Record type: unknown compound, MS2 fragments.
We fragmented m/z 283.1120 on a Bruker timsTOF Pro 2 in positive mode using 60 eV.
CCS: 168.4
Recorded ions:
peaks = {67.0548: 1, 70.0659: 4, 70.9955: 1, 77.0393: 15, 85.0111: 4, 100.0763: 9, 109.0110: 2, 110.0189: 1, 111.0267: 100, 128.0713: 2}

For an [M+H]+ ion, the uncharged species has mass 283.1120 - 1.0073 = 282.1047 Da.
How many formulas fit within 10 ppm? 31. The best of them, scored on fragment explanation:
C8H13F3N6O2 -1.7 ppm, 100%
C13H18N2O3S +3.2 ppm, 100%
C9H17F2N4O2P -3.5 ppm, 100%
C7H19N6O2PS +6.9 ppm, 100%
Coverage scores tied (C13H18N2O3S, C8H13F3N6O2); formula set to C13H18N2O3S (+3.2 ppm, RDBE 6).
Taking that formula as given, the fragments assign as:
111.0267 C6H7S+, loss of C7H12N2O3
100.0763 C5H10NO+, loss of C8H9NO2S
85.0111 C4H5S+, loss of C9H14N2O3
70.0659 C4H8N+, loss of C9H11NO3S; pyrrolinium (proline/pyrrolidine immonium)
The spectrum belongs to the C13H18N2O3S compound OC(=O)C1CCCN1CC(=O)NCc1sccc1C.
